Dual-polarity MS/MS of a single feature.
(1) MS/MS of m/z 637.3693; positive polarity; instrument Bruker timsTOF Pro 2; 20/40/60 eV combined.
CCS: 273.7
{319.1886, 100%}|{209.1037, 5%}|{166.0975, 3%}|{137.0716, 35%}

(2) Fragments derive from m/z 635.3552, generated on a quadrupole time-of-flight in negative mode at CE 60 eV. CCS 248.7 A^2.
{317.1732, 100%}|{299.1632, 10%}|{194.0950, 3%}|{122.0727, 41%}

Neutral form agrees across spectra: 318.1810 from 637.3693 as [2M+H]+, 318.1812 from 635.3552 as [2M-H]-.
1. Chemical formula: C15H22N6O2
2. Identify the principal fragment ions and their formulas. from the [2M-H]- precursor, 317.1732 C15H21N6O2-, 299.1632 C15H19N6O-, 194.0950 C9H12N3O2-, 122.0727 C6H8N3-
3. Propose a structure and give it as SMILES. CCn1cc(C(=O)NCC2CCC(c3nc(C)n[nH]3)O2)c(C)n1
4. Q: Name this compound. 1-ethyl-3-methyl-N-{[(2R,5S)-5-(3-methyl-1H-1,2,4-triazol-5-yl)oxolan-2-yl]methyl}-1H-pyrazole-4-carboxamide
